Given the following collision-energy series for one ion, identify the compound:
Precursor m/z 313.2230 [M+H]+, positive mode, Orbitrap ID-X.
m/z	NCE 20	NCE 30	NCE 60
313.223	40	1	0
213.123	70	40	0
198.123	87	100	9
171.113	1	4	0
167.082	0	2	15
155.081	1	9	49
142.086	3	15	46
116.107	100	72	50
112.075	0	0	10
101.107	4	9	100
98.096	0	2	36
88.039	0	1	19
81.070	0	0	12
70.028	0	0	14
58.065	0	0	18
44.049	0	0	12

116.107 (C6H14NO+) rules the low-energy spectrum, and 101.107 (C5H13N2+) rules the high-energy one.
Question: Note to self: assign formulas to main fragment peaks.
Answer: 213.123 C10H17N2O3+; 198.123 C9H16N3O2+; 167.082 C8H11N2O2+; 155.081 C7H11N2O2+; 142.086 C7H12NO2+; 116.107 C6H14NO+; 112.075 C6H10NO+; 101.107 C5H13N2+
Question: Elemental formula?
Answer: C15H28N4O3
Question: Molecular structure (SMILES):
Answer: CN1CCN(C(=O)CCNC(=O)N2CCCC(CO)C2)CC1
Question: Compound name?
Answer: 3-(hydroxymethyl)-N-[3-(4-methylpiperazin-1-yl)-3-oxopropyl]piperidine-1-carboxamide
